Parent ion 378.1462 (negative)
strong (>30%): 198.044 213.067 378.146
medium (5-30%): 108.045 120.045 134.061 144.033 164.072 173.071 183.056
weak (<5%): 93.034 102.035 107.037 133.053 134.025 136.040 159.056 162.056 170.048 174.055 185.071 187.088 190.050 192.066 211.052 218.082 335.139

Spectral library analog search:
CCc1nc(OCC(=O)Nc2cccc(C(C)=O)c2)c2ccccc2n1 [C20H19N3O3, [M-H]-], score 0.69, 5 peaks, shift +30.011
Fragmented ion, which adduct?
[M-H]-
Molecular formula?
C21H21N3O4
Fragment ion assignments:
213.067 C12H9N2O2-, 198.044 C11H6N2O2-, 134.061 C8H8NO-
What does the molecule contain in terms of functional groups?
amide, benzene ring, pyrimidine
Tentative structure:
Cn1c(CCC(=O)Nc2ccc3c(c2)OCCCO3)nc2ccccc2c1=O
Identity:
N-(3,4-dihydro-2H-1,5-benzodioxepin-7-yl)-3-(3-methyl-4-oxo-3,4-dihydroquinazolin-2-yl)propanamide
MS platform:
Bruker timsTOF Pro 2
Energy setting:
stepped 20/40/60 eV
Collision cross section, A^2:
196.4
